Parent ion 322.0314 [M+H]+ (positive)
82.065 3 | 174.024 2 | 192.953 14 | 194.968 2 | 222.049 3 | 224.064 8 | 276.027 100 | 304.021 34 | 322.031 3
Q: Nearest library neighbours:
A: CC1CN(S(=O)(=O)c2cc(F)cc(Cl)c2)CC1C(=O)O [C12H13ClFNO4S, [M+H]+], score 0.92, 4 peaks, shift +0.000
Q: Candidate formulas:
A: C12H13ClFNO4S (+1.1 ppm), C10H12NO9P (-2.6 ppm), C7H14Cl2FN5O2S (+3.7 ppm); 83 CHNOPSFCl formulas within 10 ppm
Q: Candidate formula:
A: C12H13ClFNO4S
Q: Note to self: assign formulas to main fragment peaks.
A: 304.021 C12H12ClFNO3S+, 276.027 C11H12ClFNO2S+, 192.953 C6H3ClFO2S+, 82.065 C5H8N+
Q: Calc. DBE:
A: 6
Q: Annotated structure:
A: CC1CN(S(=O)(=O)c2c(F)cccc2Cl)CC1C(=O)O
Q: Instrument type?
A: Bruker timsTOF Pro 2
Q: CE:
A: 20 eV
Q: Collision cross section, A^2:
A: 158.8
